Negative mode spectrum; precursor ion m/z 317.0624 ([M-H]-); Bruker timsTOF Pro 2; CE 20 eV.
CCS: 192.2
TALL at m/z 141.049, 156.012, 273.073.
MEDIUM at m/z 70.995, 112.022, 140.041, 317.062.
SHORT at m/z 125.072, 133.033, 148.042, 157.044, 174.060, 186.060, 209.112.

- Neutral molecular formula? C12H18N2O4S2
- Structure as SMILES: Cc1sc(CCNS(=O)(=O)CCC2CC2)nc1C(=O)O
